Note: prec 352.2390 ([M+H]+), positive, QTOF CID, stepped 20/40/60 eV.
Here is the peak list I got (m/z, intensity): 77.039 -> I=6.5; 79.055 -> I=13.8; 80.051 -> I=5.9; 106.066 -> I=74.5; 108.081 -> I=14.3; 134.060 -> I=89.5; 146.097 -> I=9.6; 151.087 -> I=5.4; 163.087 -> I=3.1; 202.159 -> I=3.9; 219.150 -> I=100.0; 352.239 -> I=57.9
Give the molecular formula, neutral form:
C22H29N3O
Structure, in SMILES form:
CC(C)C(CNC(=O)c1cc[nH]c1C1CC1)N1CCc2ccccc2C1
